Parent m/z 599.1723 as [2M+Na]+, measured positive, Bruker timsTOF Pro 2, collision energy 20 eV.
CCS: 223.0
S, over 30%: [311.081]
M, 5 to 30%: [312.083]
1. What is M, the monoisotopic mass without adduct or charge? 288.0910
2. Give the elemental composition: C15H13FN2O3
3. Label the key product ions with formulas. 311.081 C15H13FN2NaO3+
